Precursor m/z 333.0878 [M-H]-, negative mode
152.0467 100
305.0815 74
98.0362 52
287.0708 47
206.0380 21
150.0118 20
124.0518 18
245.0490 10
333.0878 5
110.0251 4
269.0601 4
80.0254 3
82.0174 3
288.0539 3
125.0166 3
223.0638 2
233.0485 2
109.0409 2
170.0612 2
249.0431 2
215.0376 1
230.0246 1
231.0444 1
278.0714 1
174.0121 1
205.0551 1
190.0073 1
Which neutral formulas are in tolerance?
C14H15ClN6O2 (+1.7 ppm), C8H15F4N6O2P (+6.1 ppm), C11H25Cl2N2O3P (-8.7 ppm); 94 CHNOPSFCl formulas within 10 ppm
Write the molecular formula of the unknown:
C14H15ClN6O2
What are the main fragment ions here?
245.0490 C13H10ClN2O-; 206.0380 C11H9ClNO-; 150.0118 C8H5ClN-
Can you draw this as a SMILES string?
CC(NC(=O)Cn1cnnn1)C(=O)N1Cc2ccc(Cl)cc2C1
Instrument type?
Bruker timsTOF Pro 2
Collision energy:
20/40/60 eV combined
Collision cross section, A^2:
178.0
